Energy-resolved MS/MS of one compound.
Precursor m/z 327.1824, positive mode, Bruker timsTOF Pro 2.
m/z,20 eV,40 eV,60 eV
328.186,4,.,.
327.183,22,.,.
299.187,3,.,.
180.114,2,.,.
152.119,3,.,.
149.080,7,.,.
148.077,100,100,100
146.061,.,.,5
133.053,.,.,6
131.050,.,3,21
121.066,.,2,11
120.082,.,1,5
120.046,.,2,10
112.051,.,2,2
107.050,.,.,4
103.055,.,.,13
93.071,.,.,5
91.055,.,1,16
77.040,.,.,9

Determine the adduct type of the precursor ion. [M+H]+. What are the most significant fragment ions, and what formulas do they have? 148.077 C9H10NO+, 131.050 C9H7O+, 121.066 C8H9O+, 120.046 C7H6NO+, 103.055 C8H7+, 91.055 C7H7+. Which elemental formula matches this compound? C18H22N4O2. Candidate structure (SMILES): c1cccc2c1C(C(=O)Nc1cnn(C3CCCC3)c1)NCCO2.
